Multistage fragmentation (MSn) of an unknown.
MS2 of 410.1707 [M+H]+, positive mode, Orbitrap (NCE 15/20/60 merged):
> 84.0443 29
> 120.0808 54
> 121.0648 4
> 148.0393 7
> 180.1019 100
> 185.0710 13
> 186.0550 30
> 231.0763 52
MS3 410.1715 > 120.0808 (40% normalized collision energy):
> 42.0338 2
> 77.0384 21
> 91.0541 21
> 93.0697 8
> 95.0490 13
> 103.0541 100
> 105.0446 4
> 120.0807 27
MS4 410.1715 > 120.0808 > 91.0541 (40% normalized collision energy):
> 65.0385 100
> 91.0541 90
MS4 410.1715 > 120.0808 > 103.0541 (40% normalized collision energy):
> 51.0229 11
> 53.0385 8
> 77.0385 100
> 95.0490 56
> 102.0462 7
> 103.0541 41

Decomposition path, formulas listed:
C22H24N3O5+ -(C14H14N2O5)-> C8H10N+ -(CH3N)-> C7H7+
C22H24N3O5+ -(C14H14N2O5)-> C8H10N+ -(H3N)-> C8H7+
{"formula": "C22H23N3O5", "class": "Organic acids and derivatives > Carboxylic acids and derivatives > Amino acids, peptides, and analogues", "smiles": "COC(=O)C(Cc1ccccc1)NC(=O)CCC1NC(=O)c2ccccc2NC1=O"}
